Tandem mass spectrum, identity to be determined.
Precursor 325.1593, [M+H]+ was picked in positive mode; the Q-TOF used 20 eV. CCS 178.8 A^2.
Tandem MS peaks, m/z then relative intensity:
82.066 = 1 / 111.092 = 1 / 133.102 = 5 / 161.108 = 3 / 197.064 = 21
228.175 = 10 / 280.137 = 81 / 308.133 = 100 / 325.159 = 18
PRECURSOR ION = C16H25N2O3S+
FRAGMENTS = 308.133 C16H22NO3S+, 280.137 C15H22NO2S+, 197.064 C10H13O2S+, 133.102 C10H13+
NEUTRAL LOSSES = H3N (ammonia) to 308.133, CH3NO (formamide (or NH3 + CO)) to 280.137
FORMULA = C16H24N2O3S
SMILES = CC1CN(S(=O)(=O)c2ccc(C(C)(C)C)cc2)CC1C(N)=O
